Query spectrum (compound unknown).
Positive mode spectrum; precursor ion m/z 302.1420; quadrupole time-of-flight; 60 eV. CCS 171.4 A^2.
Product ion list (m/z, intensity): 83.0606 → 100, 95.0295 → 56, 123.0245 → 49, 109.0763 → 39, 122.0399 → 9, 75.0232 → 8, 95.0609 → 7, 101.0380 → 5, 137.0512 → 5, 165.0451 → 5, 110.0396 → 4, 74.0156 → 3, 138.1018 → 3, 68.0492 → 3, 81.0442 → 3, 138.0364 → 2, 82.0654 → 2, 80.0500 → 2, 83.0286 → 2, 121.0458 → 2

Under [M+H]+, neutral M equals 302.1420 - 1.0073 = 301.1347 Da.
Elemental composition C15H16FN5O (+2.8 ppm, RDBE 10), picked from 29 formulas within 10 ppm.
With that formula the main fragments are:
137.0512 C7H6FN2+, loss of C8H11N3O
109.0763 C6H9N2+, loss of C9H8FN3O
95.0609 C5H7N2+, loss of C10H10FN3O
95.0295 C6H4F+, loss of C9H13N5O
83.0606 C4H7N2+, loss of C11H10FN3O
75.0232 C6H3+, loss of C9H14FN5O
Assign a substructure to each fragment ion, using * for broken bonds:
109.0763 *CCn1cc(C)cn1
95.0609 *Cn1cc(C)cn1
95.0295 *c1ccc(F)cc1
83.0606 *n1cc(C)cn1
Our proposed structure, Cc1cnn(CCNCc2nnc(-c3ccc(F)cc3)o2)c1, matches the formula C15H16FN5O.
